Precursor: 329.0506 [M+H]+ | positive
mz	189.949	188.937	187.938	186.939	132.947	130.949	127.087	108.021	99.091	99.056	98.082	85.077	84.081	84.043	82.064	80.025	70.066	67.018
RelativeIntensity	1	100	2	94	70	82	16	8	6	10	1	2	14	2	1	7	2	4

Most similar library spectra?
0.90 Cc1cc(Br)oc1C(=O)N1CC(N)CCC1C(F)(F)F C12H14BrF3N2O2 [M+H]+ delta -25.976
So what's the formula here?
C13H17BrN2O3
Q: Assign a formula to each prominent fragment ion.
186.939 C6H4BrO2+, 130.949 C4H4Br+, 127.087 C6H11N2O+
Top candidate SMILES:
CC(=O)N1CCCN(C(=O)c2oc(Br)cc2C)CC1
Instrument:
Bruker timsTOF Pro 2
Which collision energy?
60 eV
Collision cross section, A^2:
159.6
